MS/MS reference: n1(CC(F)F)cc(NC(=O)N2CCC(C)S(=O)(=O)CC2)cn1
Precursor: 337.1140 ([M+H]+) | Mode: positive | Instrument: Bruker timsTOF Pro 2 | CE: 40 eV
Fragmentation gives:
{84.0253, 21}, {99.0360, 21}, {104.0171, 124}, {111.0357, 73},
{122.0274, 238}, {126.0464, 24}, {127.0304, 34}, {135.0478, 40},
{146.0532, 21}, {154.0414, 98}, {164.0744, 290}, {174.0479, 999},
{190.0534, 44}
Collision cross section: 177.9
